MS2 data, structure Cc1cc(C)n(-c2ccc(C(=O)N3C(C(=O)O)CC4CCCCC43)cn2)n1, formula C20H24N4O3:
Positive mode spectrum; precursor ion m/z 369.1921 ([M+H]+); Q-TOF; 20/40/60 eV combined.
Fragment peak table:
95.061 26 C5H7N2+
124.112 4 C8H14N+
149.071 3 C8H9N2O+
173.095 3
200.082 100 C11H10N3O+
202.096 5
218.094 6
325.202 2 C19H25N4O+
369.193 45 C20H25N4O3+
